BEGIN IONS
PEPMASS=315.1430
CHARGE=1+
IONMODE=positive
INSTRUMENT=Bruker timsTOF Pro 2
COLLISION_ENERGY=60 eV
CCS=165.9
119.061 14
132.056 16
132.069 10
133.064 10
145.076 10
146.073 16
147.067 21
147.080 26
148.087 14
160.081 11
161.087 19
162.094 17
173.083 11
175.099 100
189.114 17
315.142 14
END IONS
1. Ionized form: [M+H]+
2. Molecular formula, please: C14H17F3N4O
3. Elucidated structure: Cc1nn(C)c2nccc(N3CCC(O)(C(F)(F)F)CC3)c12
